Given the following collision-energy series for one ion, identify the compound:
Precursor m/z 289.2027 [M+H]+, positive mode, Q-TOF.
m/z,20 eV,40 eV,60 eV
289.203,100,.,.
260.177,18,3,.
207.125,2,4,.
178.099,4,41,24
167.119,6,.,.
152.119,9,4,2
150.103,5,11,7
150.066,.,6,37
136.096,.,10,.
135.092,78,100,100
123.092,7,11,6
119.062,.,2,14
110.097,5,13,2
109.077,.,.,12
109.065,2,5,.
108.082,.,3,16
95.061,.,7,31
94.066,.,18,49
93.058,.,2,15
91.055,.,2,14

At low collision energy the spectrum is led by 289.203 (C16H25N4O+); at high energy, 135.092 (C8H11N2+) takes over.
Neutral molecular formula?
C16H24N4O
Predicted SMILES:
Cn1nc(C2CC2)cc1CNC(=O)C1NCC12CCCC2
What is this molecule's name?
N-[(3-cyclopropyl-1-methyl-1H-pyrazol-5-yl)methyl]-2-azaspiro[3.4]octane-1-carboxamide
